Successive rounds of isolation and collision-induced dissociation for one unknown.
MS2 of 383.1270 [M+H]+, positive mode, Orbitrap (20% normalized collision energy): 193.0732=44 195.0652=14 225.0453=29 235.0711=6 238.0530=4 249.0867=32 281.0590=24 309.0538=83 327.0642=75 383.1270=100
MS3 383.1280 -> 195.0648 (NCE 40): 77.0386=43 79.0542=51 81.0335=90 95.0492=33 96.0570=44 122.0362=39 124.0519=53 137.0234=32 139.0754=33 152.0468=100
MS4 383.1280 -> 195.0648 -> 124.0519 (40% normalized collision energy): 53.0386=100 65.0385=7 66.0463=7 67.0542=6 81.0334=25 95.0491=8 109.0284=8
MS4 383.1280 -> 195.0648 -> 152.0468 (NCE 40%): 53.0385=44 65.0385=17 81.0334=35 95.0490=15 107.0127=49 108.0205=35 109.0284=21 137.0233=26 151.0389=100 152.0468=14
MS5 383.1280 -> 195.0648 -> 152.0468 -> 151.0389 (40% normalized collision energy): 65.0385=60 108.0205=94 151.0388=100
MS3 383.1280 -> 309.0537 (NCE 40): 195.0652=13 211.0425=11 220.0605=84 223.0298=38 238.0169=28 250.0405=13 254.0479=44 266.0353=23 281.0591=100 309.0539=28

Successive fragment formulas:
C17H23N2O6S+ -(C4H10O)-> C13H13N2O5S+
Candidate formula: C17H22N2O6S
Is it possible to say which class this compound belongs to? Benzenoids > Phenol ethers > Anisoles
Connectivity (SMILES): CCCCOC(=O)CSc1nnc(-c2cc(OC)c(OC)c(OC)c2)o1
